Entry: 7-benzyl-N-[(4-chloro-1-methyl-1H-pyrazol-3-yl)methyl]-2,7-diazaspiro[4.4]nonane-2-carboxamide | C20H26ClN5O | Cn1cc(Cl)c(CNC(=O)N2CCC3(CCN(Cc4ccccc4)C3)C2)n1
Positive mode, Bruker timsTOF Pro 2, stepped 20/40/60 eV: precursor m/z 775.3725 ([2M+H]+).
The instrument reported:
| m/z | norm. int. | label |
| --- | --- | --- |
| 91.055 | 2 | C7H7+ |
| 129.022 | 4 | C5H6ClN2+ |
| 217.171 | 11 | C14H21N2+ |
| 243.150 | 20 | C15H19N2O+ |
| 258.161 | 3 | C15H20N3O+ |
| 388.190 | 100 | C20H27ClN5O+ |
